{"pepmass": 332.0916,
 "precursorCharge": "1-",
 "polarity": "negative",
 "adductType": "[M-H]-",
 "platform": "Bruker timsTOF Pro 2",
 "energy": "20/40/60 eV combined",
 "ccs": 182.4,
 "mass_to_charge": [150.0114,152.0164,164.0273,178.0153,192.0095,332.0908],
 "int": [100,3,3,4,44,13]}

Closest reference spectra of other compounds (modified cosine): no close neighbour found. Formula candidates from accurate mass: C15H16ClN5O2 (-1.1 ppm), C11H17FN5O4P (-4.0 ppm), C8H12F5N7O2 (+4.8 ppm); 70 CHNOPSFCl formulas within 10 ppm. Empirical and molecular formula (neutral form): C15H16ClN5O2. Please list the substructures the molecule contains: amide, lactam, benzene ring, aryl chloride. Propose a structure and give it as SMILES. CC1NC(=O)CCC1NC(=O)c1cn(-c2ccccc2Cl)nn1.
